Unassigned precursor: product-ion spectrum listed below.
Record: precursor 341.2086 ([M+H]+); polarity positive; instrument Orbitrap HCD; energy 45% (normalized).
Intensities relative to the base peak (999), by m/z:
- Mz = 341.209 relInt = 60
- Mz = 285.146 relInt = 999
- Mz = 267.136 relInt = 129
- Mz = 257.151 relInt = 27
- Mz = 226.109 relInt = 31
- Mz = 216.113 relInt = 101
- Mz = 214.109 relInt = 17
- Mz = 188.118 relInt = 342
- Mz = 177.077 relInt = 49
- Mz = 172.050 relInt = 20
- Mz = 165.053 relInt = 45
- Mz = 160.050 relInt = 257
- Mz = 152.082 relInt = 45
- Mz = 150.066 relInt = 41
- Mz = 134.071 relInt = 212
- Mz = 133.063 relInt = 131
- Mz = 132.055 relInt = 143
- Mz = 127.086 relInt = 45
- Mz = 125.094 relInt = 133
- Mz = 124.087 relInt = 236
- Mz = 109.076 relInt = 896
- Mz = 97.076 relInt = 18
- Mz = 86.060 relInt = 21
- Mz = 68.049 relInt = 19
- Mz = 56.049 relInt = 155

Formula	C18H24N6O
Smiles	CCC(C)n1ncc2c(C(=O)Nc3c(C)nn(C)c3C)cc(C)nc21
Name	1-(butan-2-yl)-6-methyl-N-(1,3,5-trimethyl-1H-pyrazol-4-yl)-1H-pyrazolo[3,4-b]pyridine-4-carboxamide
